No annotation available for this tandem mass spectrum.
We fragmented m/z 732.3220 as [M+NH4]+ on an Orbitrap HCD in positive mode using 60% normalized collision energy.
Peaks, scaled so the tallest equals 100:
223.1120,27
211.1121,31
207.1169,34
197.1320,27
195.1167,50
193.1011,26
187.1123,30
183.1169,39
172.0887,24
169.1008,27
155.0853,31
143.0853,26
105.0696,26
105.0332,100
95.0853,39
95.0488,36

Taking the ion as [M+NH4]+, the neutral mass is 732.3220 - 18.0338 = 714.2882 Da.
Mass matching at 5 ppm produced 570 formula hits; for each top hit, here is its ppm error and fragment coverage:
C37H45F2N2O8P 0.0 ppm, 100%
C50H38N2O3 -0.1 ppm, 100%
C42H39F5N2O3 +0.1 ppm, 100%
C35H42N10O3S2 -0.1 ppm, 100%
C37H46O14 -0.8 ppm, 100%
Rather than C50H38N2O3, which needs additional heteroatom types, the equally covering C37H46O14 is selected (-0.8 ppm, RDBE 15).
Main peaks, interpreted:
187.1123 C13H15O+, loss of C24H35NO13
155.0853 C12H11+, loss of C25H39NO14
105.0332 C7H5O+, loss of C30H45NO13; benzoyl
95.0853 C7H11+, loss of C30H39NO14
95.0488 C6H7O+, loss of C31H43NO13
Explained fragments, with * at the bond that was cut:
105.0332 *C(=O)c1ccccc1
Pretty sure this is C(C)(=O)OC1C2(OC(C)=O)CC3C(=O)C(C)(C)CC3C1(C)C(OC(C)=O)C1(O)CC(C)C(OC(=O)c3ccccc3)C1C2OC(=O)COC(C)=O - formula checks out as C37H46O14.
Metabolite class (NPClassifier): Terpenoids / Diterpenoids / Segetane diterpenoids
